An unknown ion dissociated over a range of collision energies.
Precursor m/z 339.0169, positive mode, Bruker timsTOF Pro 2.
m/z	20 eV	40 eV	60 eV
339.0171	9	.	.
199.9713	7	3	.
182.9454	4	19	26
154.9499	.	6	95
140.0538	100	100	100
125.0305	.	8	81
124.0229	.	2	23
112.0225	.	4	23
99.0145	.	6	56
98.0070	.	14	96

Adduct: [M+H]+
Fragments: 182.9454 C7H4BrO+; 154.9499 C6H4Br+; 140.0538 C7H10NS+; 125.0305 C6H7NS+; 124.0229 C6H6NS+; 112.0225 C5H6NS+
Formula: C14H15BrN2OS
Smiles: CCC(C)(NC(=O)c1ccccc1Br)c1nccs1
